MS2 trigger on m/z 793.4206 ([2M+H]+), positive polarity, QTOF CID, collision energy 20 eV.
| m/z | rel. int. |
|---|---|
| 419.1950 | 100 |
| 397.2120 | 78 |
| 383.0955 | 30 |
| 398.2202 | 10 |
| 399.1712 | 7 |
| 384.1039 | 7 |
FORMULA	C23H28N2O4
FRAGMENTS	397.2120 C23H29N2O4+
